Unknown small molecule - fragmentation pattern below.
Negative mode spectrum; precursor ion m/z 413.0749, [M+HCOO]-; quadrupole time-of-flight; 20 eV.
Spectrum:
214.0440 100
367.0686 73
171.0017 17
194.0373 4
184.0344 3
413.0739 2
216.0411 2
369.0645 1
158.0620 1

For [M+HCOO]- the neutral molecule weighs 413.0749 - 44.9982 = 368.0767.
Of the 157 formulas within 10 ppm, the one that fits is C17H18ClFN2O2S (+1.5 ppm, RDBE 9).
Taking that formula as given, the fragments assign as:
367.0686 C17H17ClFN2O2S-, loss of formic acid from the adduct (CH2O2)
214.0440 C10H10ClFNO-, loss of C8H9NO3S
194.0373 C10H9ClNO-, loss of C8H10FNO3S
171.0017 C8H5ClFO-, loss of C10H14N2O3S
Cleaved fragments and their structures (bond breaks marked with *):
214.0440 *N1CCOC(c2ccc(F)c(Cl)c2)C1
194.0373 *c1ccc(C2CN(*)CCO2)cc1Cl
Compound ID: 2-(3-chloro-4-fluorophenyl)-N-[2-(thiophen-2-yl)ethyl]morpholine-4-carboxamide; molecular formula C17H18ClFN2O2S; SMILES C1CN(C(=O)NCCc2cccs2)CC(c2ccc(F)c(Cl)c2)O1
